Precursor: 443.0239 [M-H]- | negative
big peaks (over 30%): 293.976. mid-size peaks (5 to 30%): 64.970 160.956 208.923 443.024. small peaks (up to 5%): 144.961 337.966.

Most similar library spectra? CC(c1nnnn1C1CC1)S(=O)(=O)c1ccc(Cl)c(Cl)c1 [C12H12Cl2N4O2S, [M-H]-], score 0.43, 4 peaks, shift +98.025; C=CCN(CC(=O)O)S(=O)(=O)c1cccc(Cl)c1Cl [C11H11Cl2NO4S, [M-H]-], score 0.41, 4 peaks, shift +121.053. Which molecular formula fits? C18H18Cl2N2O5S. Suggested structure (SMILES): COc1ccc(NC(=O)c2cc(S(=O)(=O)N3CCOCC3)c(Cl)cc2Cl)cc1. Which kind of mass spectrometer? Orbitrap ID-X. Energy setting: NCE 20/30/60 merged.
